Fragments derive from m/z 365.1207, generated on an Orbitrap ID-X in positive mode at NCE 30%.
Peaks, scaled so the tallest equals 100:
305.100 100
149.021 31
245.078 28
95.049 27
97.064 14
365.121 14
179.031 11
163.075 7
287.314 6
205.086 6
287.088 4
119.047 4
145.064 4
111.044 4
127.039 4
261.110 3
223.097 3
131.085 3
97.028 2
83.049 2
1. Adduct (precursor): [M+Na]+
2. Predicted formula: C16H22O8
3. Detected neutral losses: C2H4O2 (acetic acid) to 305.100
4. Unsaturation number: 6
5. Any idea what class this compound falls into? Organic acids and derivatives > Carboxylic acids and derivatives > Tricarboxylic acids and derivatives
6. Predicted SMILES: CC(=O)OC(C)C(C=CC(O)C(O)C1CC=CC(=O)O1)OC(C)=O
7. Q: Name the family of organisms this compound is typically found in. Lamiaceae
